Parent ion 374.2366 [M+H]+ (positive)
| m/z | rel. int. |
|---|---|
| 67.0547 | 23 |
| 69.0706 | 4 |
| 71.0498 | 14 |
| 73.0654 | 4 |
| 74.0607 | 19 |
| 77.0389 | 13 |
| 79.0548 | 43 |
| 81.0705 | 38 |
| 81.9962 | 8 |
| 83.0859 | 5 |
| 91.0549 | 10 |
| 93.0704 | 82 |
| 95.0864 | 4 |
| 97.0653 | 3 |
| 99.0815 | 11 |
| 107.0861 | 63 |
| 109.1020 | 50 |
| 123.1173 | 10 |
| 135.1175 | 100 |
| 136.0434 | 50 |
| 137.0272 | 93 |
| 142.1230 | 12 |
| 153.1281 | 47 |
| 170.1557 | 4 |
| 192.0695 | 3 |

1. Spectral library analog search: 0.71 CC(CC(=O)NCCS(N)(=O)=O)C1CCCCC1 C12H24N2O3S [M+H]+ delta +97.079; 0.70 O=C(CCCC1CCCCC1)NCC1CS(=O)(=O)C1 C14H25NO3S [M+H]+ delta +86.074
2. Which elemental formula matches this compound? C19H35NO4S
3. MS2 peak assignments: 153.1281 C10H17O+, 137.0272 C4H9O3S+, 136.0434 C4H10NO2S+, 135.1175 C10H15+, 109.1020 C8H13+, 107.0861 C8H11+, 93.0704 C7H9+, 79.0548 C6H7+
4. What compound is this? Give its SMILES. CC(COC1CCCC1)CS(=O)(=O)NC1CCOC2(CCCCC2)C1
5. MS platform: Bruker timsTOF Pro 2
6. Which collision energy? 40 eV
7. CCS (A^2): 195.9
